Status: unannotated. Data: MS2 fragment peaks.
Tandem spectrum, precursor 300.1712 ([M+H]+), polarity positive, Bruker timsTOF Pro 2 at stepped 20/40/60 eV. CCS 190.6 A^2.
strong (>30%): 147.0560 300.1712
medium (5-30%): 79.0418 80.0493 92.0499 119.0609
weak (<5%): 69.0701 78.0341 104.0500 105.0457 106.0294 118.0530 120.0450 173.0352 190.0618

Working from [M+H]+: M = 300.1712 - 1.0073 = 299.1639 Da.
Searched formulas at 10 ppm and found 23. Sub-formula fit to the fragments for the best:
C17H21N3O2 +1.8 ppm, 95%
C14H22FN3O3 -2.0 ppm, 33%
C12H22ClN7 +4.7 ppm, 33%
C10H18FN9O +7.0 ppm, 96%
Result: C17H21N3O2 (+1.8 ppm, RDBE 9). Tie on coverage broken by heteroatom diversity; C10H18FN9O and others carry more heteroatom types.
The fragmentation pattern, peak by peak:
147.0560 C8H7N2O+, loss of C9H15NO
119.0609 C7H7N2+, loss of C10H15NO2
92.0499 C6H6N+, loss of C11H16N2O2
80.0493 C5H6N+, loss of C12H16N2O2
79.0418 C5H5N+, loss of C12H17N2O2
Substructure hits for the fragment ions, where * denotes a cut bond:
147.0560 *c1cc(-c2ccncc2)on1
80.0493 *c1ccncc1
79.0418 *c1ccncc1
Note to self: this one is CC1(C)CCC(NC(=O)c2cc(-c3ccncc3)on2)CC1, C17H21N3O2.
